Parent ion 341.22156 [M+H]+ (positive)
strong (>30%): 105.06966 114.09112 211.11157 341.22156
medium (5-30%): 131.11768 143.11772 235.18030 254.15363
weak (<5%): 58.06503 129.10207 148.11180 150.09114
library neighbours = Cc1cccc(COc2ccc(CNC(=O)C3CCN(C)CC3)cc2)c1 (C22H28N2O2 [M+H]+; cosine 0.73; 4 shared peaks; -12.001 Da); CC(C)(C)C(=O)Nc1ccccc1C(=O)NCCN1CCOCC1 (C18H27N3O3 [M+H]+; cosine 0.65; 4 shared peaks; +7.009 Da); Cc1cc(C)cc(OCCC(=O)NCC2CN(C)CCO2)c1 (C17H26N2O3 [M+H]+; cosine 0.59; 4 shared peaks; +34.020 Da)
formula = C21H28N2O2
fragments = 211.11157 C15H15O+; 114.09112 C6H12NO+; 105.06966 C8H9+
groups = secondary amine; tertiary amine; benzene ring; morpholine
smiles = Cc1ccc(COc2ccccc2CNCCN2CCOCC2)cc1
instrument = Orbitrap ID-X
collision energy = NCE 20%
